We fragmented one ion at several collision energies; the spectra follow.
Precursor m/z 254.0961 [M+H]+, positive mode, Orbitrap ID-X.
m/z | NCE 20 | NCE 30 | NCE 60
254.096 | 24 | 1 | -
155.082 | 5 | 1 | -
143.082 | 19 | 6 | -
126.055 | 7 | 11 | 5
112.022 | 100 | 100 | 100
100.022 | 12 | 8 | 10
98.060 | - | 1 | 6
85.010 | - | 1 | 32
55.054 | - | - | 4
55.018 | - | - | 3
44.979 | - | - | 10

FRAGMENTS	143.082 C6H11N2O2+; 126.055 C6H8NO2+; 112.022 C5H6NS+; 100.022 C4H6NS+
FORMULA	C11H15N3O2S
SMILES	Cc1ncsc1CNC(=O)C1CCNC(=O)C1
